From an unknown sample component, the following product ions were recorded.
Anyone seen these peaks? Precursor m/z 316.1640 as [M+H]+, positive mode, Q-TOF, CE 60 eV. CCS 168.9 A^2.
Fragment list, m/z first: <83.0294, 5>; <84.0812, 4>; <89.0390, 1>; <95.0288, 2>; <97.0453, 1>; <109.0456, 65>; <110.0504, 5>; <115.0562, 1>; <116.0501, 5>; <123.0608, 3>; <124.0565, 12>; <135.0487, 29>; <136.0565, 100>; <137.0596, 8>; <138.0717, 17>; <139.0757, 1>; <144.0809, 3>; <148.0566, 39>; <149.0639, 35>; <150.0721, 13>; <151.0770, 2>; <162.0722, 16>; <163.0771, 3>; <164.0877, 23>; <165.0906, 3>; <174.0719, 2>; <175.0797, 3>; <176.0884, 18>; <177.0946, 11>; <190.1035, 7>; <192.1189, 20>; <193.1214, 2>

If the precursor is [M+H]+, then M = 316.1640 - 1.0073 = 315.1567 Da.
Mass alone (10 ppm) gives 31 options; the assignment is C15H20F3N3O, error +2.8 ppm, RDBE 6.
Annotated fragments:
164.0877 C7H12F2NO+, loss of C8H9FN2
149.0639 C9H8FN+, loss of C6H13F2N2O
148.0566 C6H8F2NO+, loss of C9H13FN2
136.0565 C5H8F2NO+, loss of C10H13FN2
135.0487 C5H7F2NO+, loss of C10H14FN2
Taken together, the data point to Cc1cc(F)ccc1N1CCCC(NC(=O)NCC(F)F)C1 (C15H20F3N3O).
